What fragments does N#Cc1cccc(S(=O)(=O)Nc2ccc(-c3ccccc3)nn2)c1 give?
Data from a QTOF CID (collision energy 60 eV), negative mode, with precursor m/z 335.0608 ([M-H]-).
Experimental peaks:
m/z 170.0727 [0.136] C10H8N3- | 142.0662 [0.046] | 141.0463 [0.072] | 140.0505 [0.125] C10H6N- | 118.0294 [0.081] | 115.0551 [0.022] | 102.0340 [1.000] C7H4N- | 90.0315 [0.022].
CCS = 191.5
